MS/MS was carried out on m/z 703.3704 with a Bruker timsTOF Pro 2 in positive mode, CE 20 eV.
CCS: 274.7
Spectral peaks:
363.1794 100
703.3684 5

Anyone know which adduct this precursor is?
[2M+Na]+
Mass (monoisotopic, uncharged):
340.1899
What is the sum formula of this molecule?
C19H24N4O2
Which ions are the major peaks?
363.1794 C19H24N4NaO2+
Degrees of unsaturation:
10
